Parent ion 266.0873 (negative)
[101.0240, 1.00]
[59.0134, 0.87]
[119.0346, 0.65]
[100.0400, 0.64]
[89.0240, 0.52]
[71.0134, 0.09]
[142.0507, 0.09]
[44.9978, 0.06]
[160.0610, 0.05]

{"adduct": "[M+HCOO]-", "candidate_formulas": "C7H10F3N5 (+1.2 ppm), C9H16FNO2S (+2.3 ppm), C8H15NO6 (-3.8 ppm)", "formula": "C8H15NO6", "fragments": "119.0346 C4H7O4-; 101.0240 C4H5O3-; 59.0134 C2H3O2-", "groups": "amide; alcohol", "smiles": "CC(=O)NC1C(O)OC(CO)C(O)C1O", "instrument": "Orbitrap ID-X", "collision_energy": "20% (normalized)"}
